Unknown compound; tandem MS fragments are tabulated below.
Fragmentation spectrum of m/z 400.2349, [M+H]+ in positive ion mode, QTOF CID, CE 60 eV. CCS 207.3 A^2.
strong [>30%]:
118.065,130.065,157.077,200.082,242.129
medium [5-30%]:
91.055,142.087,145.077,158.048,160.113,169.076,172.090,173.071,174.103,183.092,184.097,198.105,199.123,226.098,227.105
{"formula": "C21H29N5O3", "smiles": "COC(=O)N1CCC(NC(=O)Nc2cnn(-c3ccccc3C)c2C(C)C)CC1", "name": "methyl 4-({[1-(2-methylphenyl)-5-(propan-2-yl)-1H-pyrazol-4-yl]carbamoyl}amino)piperidine-1-carboxylate"}
